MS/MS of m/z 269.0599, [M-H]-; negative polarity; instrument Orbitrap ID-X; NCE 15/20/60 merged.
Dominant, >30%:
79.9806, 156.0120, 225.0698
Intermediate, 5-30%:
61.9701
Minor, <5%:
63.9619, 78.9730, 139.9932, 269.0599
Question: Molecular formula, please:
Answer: C11H14N2O4S
Question: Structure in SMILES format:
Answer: C=CCN(C)c1ccc(S(N)(=O)=O)cc1C(=O)O
